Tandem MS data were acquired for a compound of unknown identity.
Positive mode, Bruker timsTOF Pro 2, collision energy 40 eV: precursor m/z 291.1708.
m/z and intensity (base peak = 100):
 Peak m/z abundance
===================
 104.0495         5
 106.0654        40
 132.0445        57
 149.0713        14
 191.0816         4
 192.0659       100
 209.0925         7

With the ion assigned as [M+H]+, the free molecule has mass 291.1708 - 1.0073 = 290.1635.
Of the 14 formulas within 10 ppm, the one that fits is C16H22N2O3 (+1.7 ppm, RDBE 7).
Fragment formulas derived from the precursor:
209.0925 C10H13N2O3+, loss of C6H10
192.0659 C10H10NO3+, loss of C6H13N
191.0816 C10H11N2O2+, loss of C6H12O
149.0713 C8H9N2O+, loss of C8H14O2
132.0445 C8H6NO+, loss of C8H17NO2
106.0654 C7H8N+, loss of C9H15NO3
104.0495 C7H6N+, loss of C9H17NO3
With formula C16H22N2O3, the structure that explains the spectrum is O=C(CNc1ccc(C(=O)NC2CCCCC2)cc1)OC.
